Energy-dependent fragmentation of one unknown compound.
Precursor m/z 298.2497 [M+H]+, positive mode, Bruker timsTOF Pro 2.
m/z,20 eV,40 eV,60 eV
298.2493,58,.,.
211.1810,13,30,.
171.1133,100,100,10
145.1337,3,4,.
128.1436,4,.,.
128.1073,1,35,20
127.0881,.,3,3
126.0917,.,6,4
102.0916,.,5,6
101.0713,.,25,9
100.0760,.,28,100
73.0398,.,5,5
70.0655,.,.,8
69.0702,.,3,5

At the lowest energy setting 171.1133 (C8H15N2O2+) is the base peak; at the highest, 100.0760 (C5H10NO+) is.
1. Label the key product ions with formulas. 211.1810 C12H23N2O+; 171.1133 C8H15N2O2+; 128.1073 C7H14NO+; 101.0713 C4H9N2O+; 100.0760 C5H10NO+
2. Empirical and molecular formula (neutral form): C16H31N3O2
3. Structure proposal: CCC1CCC(NC(=O)NCCCN2CCOCC2)CC1
